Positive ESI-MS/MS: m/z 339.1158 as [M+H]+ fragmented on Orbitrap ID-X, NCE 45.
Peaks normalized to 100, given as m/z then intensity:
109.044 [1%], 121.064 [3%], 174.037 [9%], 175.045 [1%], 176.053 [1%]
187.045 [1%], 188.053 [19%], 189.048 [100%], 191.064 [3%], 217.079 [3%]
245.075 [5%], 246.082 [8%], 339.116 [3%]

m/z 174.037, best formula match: C10H8NS+
The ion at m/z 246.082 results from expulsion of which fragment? C6H5O
Which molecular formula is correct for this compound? C19H18N2O2S
Functional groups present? amide, benzene ring, pyridine, thiophene
2D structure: c1(-c2cncc(CNC(=O)C(C)Oc3ccccc3)c2)cccs1
